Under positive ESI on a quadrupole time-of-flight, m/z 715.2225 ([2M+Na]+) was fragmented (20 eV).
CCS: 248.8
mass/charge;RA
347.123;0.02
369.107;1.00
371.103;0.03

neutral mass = 346.1163
formula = C15H20F2N2O3S
